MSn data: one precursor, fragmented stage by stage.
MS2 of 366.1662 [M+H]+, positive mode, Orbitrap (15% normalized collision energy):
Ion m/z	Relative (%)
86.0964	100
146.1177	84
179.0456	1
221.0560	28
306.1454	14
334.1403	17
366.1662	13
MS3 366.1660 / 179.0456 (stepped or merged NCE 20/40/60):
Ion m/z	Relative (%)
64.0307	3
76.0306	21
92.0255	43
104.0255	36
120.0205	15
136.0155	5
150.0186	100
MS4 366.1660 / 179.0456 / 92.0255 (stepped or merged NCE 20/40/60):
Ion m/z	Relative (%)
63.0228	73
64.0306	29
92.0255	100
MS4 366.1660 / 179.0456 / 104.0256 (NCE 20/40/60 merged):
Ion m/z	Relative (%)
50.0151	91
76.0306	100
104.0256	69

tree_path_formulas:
C17H24N3O6+, minus C9H17NO3 gives C8H7N2O3+, minus C2H3N2O2 gives C6H4O+
C17H24N3O6+, minus C9H17NO3 gives C8H7N2O3+, minus CH3N2O2 gives C7H4O+
1. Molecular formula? C17H23N3O6
2. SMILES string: C(C)(C)CC(NC(=O)CCNC(=O)c1ccc([N+](=O)[O-])cc1)C(=O)OC
